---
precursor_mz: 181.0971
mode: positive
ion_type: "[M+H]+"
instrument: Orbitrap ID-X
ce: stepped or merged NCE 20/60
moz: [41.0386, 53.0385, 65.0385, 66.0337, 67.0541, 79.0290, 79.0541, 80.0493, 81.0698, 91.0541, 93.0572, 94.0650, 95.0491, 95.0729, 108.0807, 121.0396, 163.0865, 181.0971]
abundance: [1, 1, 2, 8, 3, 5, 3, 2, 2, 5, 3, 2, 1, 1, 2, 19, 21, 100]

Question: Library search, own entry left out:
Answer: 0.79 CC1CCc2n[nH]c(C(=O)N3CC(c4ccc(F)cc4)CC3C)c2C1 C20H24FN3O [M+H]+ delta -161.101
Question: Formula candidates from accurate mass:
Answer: C9H12N2O2 (-0.3 ppm), C4H13ClN6 (+4.5 ppm)
Question: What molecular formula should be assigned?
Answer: C9H12N2O2
Question: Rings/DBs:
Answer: 5
Question: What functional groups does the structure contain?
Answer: carboxylic acid, pyrazole
Question: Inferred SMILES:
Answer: CC1CCc2[nH]nc(C(=O)O)c2C1
